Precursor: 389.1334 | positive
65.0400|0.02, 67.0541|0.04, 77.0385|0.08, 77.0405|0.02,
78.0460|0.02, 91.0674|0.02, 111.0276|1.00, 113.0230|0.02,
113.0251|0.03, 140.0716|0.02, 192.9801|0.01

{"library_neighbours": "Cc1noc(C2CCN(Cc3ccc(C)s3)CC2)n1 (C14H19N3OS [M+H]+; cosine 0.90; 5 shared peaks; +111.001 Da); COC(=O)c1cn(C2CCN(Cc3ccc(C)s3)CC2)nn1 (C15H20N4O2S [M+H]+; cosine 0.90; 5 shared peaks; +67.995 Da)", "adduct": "[M+Na]+", "candidate_formulas": "C18H26N2O2S2 (+1.7 ppm), C16H28FO4PS (+3.2 ppm), C16H23N4O4P (-4.1 ppm); 94 CHNOPSFCl formulas within 10 ppm", "formula": "C18H26N2O2S2", "diagnostic_ions": "77.0385 = phenyl", "smiles": "Cc1ccc(CN(CCc2ccccc2)S(=O)(=O)N(C)C(C)C)s1", "instrument": "Bruker timsTOF Pro 2", "collision_energy": "60 eV", "ccs": "183.3"}
